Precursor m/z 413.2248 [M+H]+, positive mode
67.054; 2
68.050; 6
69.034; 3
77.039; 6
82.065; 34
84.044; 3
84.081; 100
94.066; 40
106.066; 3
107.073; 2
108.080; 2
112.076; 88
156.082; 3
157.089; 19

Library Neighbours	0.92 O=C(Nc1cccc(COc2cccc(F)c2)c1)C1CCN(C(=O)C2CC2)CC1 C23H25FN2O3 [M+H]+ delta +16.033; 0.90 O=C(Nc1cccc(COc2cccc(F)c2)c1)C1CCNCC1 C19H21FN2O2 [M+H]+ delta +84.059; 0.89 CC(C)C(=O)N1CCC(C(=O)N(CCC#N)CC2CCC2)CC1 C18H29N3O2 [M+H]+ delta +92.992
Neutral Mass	412.2162
Formula	C24H29FN2O3
Precursor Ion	C24H30FN2O3+
Fragments	157.089 C11H11N+, 112.076 C6H10NO+, 94.066 C6H8N+, 84.081 C5H10N+, 82.065 C5H8N+
Rdbe	11
Groups	amide; benzene ring; piperidine; aryl fluoride
Smiles	Fc1cccc(OCc2cccc(NC(=O)C3CCN(C(=O)C(C)(C)C)CC3)c2)c1
Name	1-(2,2-dimethylpropanoyl)-N-{3-[(3-fluorophenoxy)methyl]phenyl}piperidine-4-carboxamide
Instrument	Bruker timsTOF Pro 2
Collision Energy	60 eV
Ccs	197.7
